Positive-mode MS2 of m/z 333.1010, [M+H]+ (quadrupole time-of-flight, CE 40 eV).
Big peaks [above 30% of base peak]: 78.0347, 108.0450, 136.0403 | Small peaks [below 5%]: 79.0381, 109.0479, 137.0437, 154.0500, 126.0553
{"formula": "C17H17ClN2O3", "smiles": "COc1cccnc1C(=O)N1CCC(Oc2ccc(Cl)cc2)C1"}
